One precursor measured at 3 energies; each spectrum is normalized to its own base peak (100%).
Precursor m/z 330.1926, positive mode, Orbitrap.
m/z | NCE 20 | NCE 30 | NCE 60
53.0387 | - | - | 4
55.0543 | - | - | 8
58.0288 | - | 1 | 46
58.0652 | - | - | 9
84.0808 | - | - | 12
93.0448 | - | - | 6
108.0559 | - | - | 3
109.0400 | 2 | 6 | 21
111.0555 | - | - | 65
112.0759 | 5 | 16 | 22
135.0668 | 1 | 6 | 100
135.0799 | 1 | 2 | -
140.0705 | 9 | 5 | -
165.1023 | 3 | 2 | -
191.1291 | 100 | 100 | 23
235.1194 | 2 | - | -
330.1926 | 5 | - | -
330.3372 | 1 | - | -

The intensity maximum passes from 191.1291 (C10H15N4+) at low energy to 135.0668 (C6H7N4+) at high energy.
The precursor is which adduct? [M+H]+
Which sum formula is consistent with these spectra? C17H23N5O2
Structure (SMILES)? o1nc(-c2ccc(NC(C)(C)C)cn2)nc1C1(C(=O)NC)CCC1
